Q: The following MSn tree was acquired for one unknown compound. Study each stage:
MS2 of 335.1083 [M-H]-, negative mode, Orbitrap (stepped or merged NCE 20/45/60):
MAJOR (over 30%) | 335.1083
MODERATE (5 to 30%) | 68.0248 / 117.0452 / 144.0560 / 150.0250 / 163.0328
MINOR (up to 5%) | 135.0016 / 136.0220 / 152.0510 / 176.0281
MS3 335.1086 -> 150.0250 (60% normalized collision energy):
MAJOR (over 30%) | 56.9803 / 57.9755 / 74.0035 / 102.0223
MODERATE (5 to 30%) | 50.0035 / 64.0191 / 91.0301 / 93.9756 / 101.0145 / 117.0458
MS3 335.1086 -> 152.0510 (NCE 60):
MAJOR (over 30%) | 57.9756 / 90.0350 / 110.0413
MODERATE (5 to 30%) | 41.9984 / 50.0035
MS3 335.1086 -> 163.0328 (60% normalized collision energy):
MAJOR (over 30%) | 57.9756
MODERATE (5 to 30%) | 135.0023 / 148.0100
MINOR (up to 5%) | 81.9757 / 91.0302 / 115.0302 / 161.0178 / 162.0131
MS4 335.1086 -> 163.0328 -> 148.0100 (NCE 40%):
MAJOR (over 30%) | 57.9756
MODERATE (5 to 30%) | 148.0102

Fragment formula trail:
C17H15N6S- -(C10H9N4)-> C7H6N2S-
C17H15N6S- -(C9H8N4)-> C8H7N2S- -(CH3)-> C7H4N2S-
FORMULA: C17H16N6S
SMILES: CCc1cc2c(NCc3ccc(-n4cncn4)cc3)ncnc2s1
